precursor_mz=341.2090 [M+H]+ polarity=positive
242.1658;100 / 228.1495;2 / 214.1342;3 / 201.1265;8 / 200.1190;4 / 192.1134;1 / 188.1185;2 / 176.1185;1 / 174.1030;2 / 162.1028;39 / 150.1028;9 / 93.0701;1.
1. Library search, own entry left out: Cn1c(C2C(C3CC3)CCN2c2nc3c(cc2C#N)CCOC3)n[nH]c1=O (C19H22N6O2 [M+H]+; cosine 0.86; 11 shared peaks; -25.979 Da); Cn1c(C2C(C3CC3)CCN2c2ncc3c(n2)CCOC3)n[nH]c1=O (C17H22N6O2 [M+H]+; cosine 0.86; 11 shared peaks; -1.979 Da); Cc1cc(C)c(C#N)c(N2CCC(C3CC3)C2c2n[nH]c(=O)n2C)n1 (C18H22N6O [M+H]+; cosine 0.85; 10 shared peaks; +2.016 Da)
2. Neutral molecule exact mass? 340.2012
3. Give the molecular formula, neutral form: C18H24N6O
4. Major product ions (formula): 242.1658 C15H20N3+, 200.1190 C12H14N3+, 162.1028 C9H12N3+, 150.1028 C8H12N3+
5. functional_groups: pyrrolidine; pyrimidine
6. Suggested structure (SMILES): Cn1c(C2C(C3CC3)CCN2c2ncc3c(n2)CCCC3)n[nH]c1=O
7. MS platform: Bruker timsTOF Pro 2
8. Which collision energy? 40 eV
9. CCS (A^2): 184.3
